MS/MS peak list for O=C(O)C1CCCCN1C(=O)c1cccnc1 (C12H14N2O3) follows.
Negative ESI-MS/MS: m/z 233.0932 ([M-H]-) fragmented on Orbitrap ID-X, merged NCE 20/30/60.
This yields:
BEGIN PEAKS
* pico 108.0451 intens. 4 = C6H6NO-
* pico 110.0610 intens. 33 = C6H8NO-
* pico 133.0402 intens. 2 = C7H5N2O-
* pico 145.0403 intens. 2 = C8H5N2O-
* pico 158.0479 intens. 9 = C9H6N2O-
* pico 159.0926 intens. 2 = C10H11N2-
* pico 185.0713 intens. 3 = C11H9N2O-
* pico 187.0875 intens. 75 = C11H11N2O-
* pico 189.1030 intens. 100 = C11H13N2O-
* pico 233.0927 intens. 74 = C12H13N2O3-
END PEAKS
